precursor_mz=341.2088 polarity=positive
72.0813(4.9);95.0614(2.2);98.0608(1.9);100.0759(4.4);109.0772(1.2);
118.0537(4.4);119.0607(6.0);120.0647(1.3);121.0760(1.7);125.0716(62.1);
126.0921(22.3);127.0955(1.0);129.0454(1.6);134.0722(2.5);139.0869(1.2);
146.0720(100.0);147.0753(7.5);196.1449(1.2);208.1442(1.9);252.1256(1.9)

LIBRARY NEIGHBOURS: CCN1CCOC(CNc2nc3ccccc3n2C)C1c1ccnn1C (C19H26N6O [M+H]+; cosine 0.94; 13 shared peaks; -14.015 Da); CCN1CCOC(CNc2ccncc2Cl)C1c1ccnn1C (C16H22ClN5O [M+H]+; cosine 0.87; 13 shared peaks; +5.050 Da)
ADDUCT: [M+H]+
FORMULA: C18H24N6O
FRAGMENTS: 146.0720 C8H8N3+; 126.0921 C7H12NO+; 125.0716 C6H9N2O+; 119.0607 C7H7N2+; 72.0813 C4H10N+
DIAGNOSTIC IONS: 100.0759 = methylene-morpholinium
SMILES: c1ccc2nc(NCC3OCCN(CC)C3c3ccnn3C)[nH]c2c1
NAME: N-{[(2S,3S)-4-ethyl-3-(1-methyl-1H-pyrazol-5-yl)morpholin-2-yl]methyl}-1H-1,3-benzodiazol-2-amine
INSTRUMENT: Bruker timsTOF Pro 2
COLLISION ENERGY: 40 eV
CCS: 181.8
